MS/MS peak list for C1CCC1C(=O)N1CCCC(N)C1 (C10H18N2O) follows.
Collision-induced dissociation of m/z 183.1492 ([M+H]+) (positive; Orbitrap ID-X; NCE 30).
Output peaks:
productMz = 55.0540; intensity = 27; label = C4H7+ | productMz = 83.0489; intensity = 4; label = C5H7O+ | productMz = 84.0804; intensity = 100; label = C5H10N+ | productMz = 101.1070; intensity = 4; label = C5H13N2+ | productMz = 166.1224; intensity = 16; label = C10H16NO+ | productMz = 183.1491; intensity = 2; label = C10H19N2O+
